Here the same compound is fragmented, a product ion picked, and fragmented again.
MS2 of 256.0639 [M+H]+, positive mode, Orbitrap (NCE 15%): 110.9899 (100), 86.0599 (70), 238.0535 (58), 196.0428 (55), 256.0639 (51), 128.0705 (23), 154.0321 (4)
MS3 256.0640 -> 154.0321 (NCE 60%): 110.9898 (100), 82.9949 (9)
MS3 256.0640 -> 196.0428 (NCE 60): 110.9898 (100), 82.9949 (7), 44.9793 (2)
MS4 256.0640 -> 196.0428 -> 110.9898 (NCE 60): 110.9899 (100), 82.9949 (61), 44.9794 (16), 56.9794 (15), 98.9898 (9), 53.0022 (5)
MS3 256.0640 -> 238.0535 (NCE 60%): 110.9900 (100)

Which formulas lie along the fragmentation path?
C11H14NO4S+ -(C4H6O3)-> C7H8NOS+
C11H14NO4S+ -(C2H4O2)-> C9H10NO2S+ -(C4H7NO)-> C5H3OS+
C11H14NO4S+ -(H2O)-> C11H12NO3S+
FORMULA: C11H13NO4S
SMILES: O=C(O)CC1COCCN1C(=O)c1cccs1
